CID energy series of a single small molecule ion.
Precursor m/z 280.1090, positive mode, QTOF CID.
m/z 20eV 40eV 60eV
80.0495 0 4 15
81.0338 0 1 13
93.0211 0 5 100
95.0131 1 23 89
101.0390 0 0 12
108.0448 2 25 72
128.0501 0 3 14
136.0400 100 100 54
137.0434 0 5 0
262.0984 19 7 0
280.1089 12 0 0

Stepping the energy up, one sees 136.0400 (C7H6NO2+) lose its lead to 93.0211 (C5H3NO+).
Precursor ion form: [M+H]+
Assign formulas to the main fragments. 262.0984 C16H12N3O+, 136.0400 C7H6NO2+, 128.0501 C9H6N+, 108.0448 C6H6NO+, 93.0211 C5H3NO+, 80.0495 C5H6N+
Top-ranked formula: C16H13N3O2
Which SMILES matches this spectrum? COc1ccc(C(=O)Nc2cccc3cccnc23)cn1
